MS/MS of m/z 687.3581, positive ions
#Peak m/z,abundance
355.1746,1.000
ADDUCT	[2M+Na]+
FORMULA	C17H24N4O3
FRAGMENTS	355.1746 C17H24N4NaO3+
INSTRUMENT	Bruker timsTOF Pro 2
COLLISION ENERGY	60 eV
CCS	256.2
